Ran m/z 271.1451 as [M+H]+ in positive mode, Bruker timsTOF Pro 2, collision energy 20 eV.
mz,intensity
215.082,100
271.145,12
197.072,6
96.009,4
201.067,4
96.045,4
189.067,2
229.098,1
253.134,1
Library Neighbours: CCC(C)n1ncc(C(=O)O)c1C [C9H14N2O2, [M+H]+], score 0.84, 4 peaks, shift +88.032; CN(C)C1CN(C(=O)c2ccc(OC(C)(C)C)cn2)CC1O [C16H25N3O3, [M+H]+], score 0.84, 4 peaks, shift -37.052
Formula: C16H18N2O2
Fragments: 215.082 C12H11N2O2+; 197.072 C12H9N2O+; 96.009 C4H2NO2+
Smiles: CC1CC(C)(C)N(C(=O)c2cocn2)c2ccccc21
Name: 2,2,4-trimethyl-1-(1,3-oxazole-4-carbonyl)-1,2,3,4-tetrahydroquinoline
